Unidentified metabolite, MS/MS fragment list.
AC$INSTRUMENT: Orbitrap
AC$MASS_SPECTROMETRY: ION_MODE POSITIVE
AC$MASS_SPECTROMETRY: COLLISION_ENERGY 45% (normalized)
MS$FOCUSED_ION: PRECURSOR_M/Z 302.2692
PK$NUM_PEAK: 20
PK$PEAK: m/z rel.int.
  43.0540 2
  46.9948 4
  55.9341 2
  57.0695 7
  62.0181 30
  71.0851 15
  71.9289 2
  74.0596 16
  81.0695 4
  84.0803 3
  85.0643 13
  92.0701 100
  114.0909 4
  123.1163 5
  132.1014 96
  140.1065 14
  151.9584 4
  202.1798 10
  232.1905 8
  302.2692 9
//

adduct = [M+H]+
formula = C17H35NO3
smiles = CC(C)(CC)OCC(O)CN1C(C)(C)CC(O)CC1(C)C
